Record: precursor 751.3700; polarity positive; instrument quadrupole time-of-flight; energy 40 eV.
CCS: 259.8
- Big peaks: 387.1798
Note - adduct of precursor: [2M+Na]+. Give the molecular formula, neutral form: C21H24N4O2. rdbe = 12.
